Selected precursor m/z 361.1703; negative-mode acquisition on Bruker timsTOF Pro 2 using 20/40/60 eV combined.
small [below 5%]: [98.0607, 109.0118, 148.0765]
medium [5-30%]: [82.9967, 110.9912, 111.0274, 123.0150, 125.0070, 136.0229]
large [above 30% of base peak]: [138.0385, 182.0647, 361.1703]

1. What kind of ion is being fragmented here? [M-H]-
2. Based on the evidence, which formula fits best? C18H26N4O2S
3. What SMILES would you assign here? CCC(C)n1ncc(NC(=O)N2CC(C)OC(c3ccsc3)C2)c1C
4. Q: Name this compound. N-[1-(butan-2-yl)-5-methyl-1H-pyrazol-4-yl]-2-methyl-6-(thiophen-3-yl)morpholine-4-carboxamide
